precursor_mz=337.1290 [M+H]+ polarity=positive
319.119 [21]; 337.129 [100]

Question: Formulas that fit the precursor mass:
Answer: C15H20ClF3N2O (+0.3 ppm), C18H16N4O3 (-1.5 ppm), C11H13FN10O2 (+3.1 ppm), C15H25FO3S2 (-3.5 ppm); 36 CHNOPSFCl formulas within 5 ppm
Question: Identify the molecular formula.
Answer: C18H16N4O3
Question: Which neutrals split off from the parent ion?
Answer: H2O (water) to 319.119
Question: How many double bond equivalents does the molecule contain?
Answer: 13
Question: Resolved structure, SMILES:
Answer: Cc1cc(Nc2ccccc2C(=O)O)nc(Nc2cccc(O)c2)n1
Question: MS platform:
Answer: Orbitrap ID-X
Question: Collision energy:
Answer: NCE 20%
